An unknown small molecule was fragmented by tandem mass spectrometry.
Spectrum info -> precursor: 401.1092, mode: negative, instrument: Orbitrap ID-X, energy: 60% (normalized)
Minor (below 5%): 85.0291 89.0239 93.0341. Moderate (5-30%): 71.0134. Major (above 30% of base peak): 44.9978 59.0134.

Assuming [M+HCOO]-, what neutral mass results? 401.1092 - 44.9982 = 356.1110 Da.
formula_candidates=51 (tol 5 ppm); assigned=C16H20O9; error=+0.7 ppm; rdbe=7
With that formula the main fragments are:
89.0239 C3H5O3-, loss of C14H16O8
71.0134 C3H3O2-, loss of C14H18O9
59.0134 C2H3O2-, loss of C15H18O9; acetate or sugar cross-ring ion
44.9978 CHO2-, loss of C16H20O9
Observed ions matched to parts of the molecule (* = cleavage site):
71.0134 *C(O)C(*)CO
Pretty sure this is Gentiopicroside, C16H20O9, SMILES C=CC1C2=CCOC(=O)C2=COC1OC1OC(CO)C(O)C(O)C1O.
Which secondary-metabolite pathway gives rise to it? Terpenoids; Monoterpenoids
